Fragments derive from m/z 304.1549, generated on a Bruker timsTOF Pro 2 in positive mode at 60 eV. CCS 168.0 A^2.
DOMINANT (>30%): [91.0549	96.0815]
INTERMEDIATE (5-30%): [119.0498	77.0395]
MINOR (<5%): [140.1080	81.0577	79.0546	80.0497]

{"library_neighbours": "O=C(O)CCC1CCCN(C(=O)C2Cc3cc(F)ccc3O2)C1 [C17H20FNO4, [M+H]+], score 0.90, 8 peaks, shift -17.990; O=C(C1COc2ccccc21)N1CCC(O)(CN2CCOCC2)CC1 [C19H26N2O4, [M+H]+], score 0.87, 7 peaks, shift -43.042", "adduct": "[M+H]+", "formula": "C17H21NO4", "fragments": "140.1080 C8H14NO+, 119.0498 C8H7O+, 96.0815 C6H10N+, 91.0549 C7H7+, 77.0395 C6H5+", "diagnostic_ions": "91.0549 = benzyl/tropylium; 77.0395 = phenyl", "smiles": "O=C(O)CCC1CCCN(C(=O)C2COc3ccccc32)C1"}
